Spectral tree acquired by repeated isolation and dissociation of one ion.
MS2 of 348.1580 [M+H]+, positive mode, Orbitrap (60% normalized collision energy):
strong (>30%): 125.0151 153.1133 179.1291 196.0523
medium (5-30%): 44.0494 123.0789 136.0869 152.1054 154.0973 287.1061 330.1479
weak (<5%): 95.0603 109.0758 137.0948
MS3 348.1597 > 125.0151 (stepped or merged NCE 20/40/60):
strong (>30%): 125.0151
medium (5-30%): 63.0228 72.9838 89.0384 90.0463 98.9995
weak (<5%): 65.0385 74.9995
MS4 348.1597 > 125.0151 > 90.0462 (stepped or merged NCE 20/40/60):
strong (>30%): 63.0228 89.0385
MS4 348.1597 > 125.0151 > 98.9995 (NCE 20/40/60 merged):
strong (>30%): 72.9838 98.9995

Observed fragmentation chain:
C17H23ClN5O+ -(C10H17N5O)-> C7H6Cl+ -(Cl)-> C7H6+
C17H23ClN5O+ -(C10H17N5O)-> C7H6Cl+ -(C2H2)-> C5H4Cl+
FORMULA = C17H22ClN5O
SMILES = Cc1cc(N(C)C)nc(NCCNC(=O)Cc2ccc(Cl)cc2)n1
